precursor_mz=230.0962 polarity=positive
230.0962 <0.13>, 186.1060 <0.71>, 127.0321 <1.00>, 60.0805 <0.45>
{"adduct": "[M]+", "formula": "C9H16N3O2S+", "precursor_ion": "C9H16N3O2S+", "class": "Amino acids, peptides, and analogues", "np_class": "Alkaloids; Histidine alkaloids", "smiles": "C[N+](C)(C)C(Cc1c[nH]c(=S)[nH]1)C(=O)O", "name": "trimethyl-[(2S)-1-oxidanyl-1-oxidanylidene-3-(2-sulfanylidene-1,3-dihydroimidazol-4-yl)propan-2-yl]azanium", "reported_from": "Caenorhabditis elegans", "instrument": "Orbitrap ID-X", "collision_energy": "NCE 20"}
